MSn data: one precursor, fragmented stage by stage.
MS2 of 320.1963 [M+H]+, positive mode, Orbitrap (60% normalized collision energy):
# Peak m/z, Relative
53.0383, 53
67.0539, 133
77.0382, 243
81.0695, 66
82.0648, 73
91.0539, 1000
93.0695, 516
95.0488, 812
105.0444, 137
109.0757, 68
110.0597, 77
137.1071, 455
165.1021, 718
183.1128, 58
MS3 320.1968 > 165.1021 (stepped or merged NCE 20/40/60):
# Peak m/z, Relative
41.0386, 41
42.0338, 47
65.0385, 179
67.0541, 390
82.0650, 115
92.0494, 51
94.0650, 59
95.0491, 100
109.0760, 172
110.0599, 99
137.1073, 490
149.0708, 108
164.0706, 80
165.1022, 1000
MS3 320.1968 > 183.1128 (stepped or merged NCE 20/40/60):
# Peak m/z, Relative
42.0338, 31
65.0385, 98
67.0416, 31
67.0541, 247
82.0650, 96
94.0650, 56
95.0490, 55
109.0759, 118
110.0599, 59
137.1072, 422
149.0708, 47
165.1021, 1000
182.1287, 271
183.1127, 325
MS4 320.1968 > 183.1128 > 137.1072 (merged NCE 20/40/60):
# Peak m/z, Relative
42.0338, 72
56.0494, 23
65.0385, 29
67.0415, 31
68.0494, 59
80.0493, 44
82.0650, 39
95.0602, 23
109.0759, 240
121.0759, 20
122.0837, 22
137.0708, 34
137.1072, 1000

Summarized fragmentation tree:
C17H26N3O3+ -(C8H13NO2)-> C9H13N2O+
FORMULA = C17H25N3O3
SMILES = CCc1n[nH]c(=O)c(CNC(=O)C2CC23CCOCC3)c1CC
